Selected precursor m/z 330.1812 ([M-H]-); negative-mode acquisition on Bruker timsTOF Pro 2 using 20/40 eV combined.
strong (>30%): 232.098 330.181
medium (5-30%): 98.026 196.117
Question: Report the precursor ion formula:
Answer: C18H24N3O3-
Question: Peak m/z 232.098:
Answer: C13H14NO3-
Question: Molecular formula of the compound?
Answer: C18H25N3O3
Question: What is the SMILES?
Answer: COc1ccc(CNC(=O)C2CC(=O)N(C3CN(C)C3)C2)c(C)c1
